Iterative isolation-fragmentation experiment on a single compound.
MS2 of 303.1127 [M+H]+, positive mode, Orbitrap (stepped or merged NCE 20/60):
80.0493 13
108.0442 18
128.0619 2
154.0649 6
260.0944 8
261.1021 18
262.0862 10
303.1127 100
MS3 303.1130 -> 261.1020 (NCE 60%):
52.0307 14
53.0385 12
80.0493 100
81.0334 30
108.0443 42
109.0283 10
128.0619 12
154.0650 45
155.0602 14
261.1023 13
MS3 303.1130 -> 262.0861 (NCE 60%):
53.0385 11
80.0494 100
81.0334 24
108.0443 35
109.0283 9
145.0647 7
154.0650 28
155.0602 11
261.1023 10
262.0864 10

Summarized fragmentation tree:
C19H15N2O2+ -(C2H2O)-> C17H13N2O+
C19H15N2O2+ -(C2H3N)-> C17H12NO2+
{"formula": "C19H14N2O2", "smiles": "CC(=O)Nc1ccc2oc(-c3cccc4ccccc34)nc2c1"}
